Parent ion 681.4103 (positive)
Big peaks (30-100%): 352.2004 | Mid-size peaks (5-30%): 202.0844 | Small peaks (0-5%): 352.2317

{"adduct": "[2M+Na]+", "neutral_mass": "329.2103", "formula": "C19H27N3O2", "fragments": "352.2004 C19H27N3NaO2+, 202.0844 C10H13NNaO2+", "smiles": "CCN(C)c1ccccc1NC(=O)C1CCCN(C(=O)C2CC2)C1", "name": "1-cyclopropanecarbonyl-N-{2-[ethyl(methyl)amino]phenyl}piperidine-3-carboxamide", "instrument": "Bruker timsTOF Pro 2", "collision_energy": "60 eV", "ccs": "256.2"}
